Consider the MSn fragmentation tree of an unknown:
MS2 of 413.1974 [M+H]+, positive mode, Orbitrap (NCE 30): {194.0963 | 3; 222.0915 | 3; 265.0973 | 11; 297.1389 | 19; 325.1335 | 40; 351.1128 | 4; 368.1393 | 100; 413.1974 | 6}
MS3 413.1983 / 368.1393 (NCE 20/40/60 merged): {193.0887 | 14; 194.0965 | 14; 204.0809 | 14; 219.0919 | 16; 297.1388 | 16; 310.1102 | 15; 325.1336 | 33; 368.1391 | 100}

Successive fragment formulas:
C25H25N4O2+, minus C2H7N gives C23H18N3O2+
1. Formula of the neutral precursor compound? C25H24N4O2
2. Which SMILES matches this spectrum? CN(C)Cc1cccc(N=C(c2ccccc2)c2c(O)[nH]c3cc(C(N)=O)ccc23)c1
